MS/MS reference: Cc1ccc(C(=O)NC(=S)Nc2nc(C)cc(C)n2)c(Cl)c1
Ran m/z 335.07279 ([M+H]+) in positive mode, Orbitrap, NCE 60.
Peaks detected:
strong (>30%): 166.04282 [C7H8N3S+] 125.07038
medium (5-30%): 153.00954 [C8H6ClO+] 125.01471 [C7H6Cl+] 107.05984 [C6H7N2+]
weak (<5%): 153.02150 143.02530 124.08635 [C6H10N3+] 67.02865 66.03339
